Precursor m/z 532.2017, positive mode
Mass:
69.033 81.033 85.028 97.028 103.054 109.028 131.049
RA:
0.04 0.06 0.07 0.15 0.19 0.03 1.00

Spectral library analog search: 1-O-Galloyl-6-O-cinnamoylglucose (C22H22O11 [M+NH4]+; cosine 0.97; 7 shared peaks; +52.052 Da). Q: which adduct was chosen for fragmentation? [M+NH4]+. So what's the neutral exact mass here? 514.1686. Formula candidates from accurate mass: C20H22N10O7 (+1.1 ppm), C23H30O13 (-1.5 ppm), C13H30F3N8O6PS (-3.9 ppm), C21H37ClFN2O3PS2 (+4.5 ppm); 234 CHNOPSFCl formulas within 5 ppm. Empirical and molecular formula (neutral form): C23H30O13. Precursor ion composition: C23H34NO13+. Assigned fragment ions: 131.049 C9H7O+; 103.054 C8H7+; 97.028 C5H5O2+; 85.028 C4H5O2+; 81.033 C5H5O+. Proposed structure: CC(=O)OC1C(CO)OC(CO)(OC2OC(COC(=O)C=Cc3ccccc3)C(O)C(O)C2O)C1O. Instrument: Orbitrap ID-X. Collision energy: NCE 60%.
